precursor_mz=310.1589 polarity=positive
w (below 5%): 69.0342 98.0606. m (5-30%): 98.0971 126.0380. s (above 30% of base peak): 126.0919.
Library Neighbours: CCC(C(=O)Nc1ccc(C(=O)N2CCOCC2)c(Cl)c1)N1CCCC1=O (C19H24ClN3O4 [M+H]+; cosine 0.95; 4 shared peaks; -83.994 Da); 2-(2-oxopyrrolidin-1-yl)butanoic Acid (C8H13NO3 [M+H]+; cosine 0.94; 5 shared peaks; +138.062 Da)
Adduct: [M+H]+
Neutral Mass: 309.1511
Formula: C15H23N3O2S
Precursor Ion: C15H24N3O2S+
Smiles: CCC(C(=O)N(C)CCc1ncc(C)s1)N1CCCC1=O
Instrument: Bruker timsTOF Pro 2
Collision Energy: 60 eV
Ccs: 167.4
